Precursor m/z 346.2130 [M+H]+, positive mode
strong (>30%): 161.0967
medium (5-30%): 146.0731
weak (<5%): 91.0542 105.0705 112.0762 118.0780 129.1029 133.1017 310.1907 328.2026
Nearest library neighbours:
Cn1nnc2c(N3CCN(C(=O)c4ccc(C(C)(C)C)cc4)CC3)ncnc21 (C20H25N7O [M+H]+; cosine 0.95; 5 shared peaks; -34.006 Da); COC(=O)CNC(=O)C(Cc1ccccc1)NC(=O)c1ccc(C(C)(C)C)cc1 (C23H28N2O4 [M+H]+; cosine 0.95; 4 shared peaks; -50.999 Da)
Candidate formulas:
C19H27N3O3 (+1.4 ppm), C17H29F2N3S (+2.0 ppm), C11H28FN5O6 (+9.7 ppm), C16H28F5NO (-9.8 ppm); 27 CHNOPSFCl formulas within 10 ppm
State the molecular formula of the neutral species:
C19H27N3O3
Which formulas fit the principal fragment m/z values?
161.0967 C11H13O+
What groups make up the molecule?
amide; lactam; benzene ring
In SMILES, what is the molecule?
CC(C)(C)c1ccc(C(=O)NCC(=O)NC2CCNC(=O)CC2)cc1
Which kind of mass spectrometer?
Bruker timsTOF Pro 2
Energy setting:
40 eV
CCS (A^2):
190.0
